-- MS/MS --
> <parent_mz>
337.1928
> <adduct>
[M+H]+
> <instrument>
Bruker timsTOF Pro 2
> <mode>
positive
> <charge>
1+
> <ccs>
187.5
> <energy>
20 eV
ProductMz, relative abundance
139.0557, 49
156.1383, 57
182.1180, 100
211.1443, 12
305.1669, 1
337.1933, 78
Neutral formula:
C18H25FN2O3
Structural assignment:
COc1ccc(CNC(=O)N2CCC(C3CCOCC3)C2)cc1F
Name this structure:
N-[(3-fluoro-4-methoxyphenyl)methyl]-3-(oxan-4-yl)pyrrolidine-1-carboxamide
